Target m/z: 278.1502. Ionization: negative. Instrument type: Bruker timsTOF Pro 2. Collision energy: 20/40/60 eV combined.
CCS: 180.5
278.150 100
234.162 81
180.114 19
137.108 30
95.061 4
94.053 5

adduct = [M-H]-
formula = C14H21N3O3
fragments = 234.162 C13H20N3O-; 180.114 C9H14N3O-; 137.108 C8H13N2-; 95.061 C5H7N2-; 94.053 C5H6N2-
smiles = CCCn1nc(C)c(C(=O)N2CCC(C(=O)O)C2)c1C
name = 1-(3,5-dimethyl-1-propyl-1H-pyrazole-4-carbonyl)pyrrolidine-3-carboxylic acid
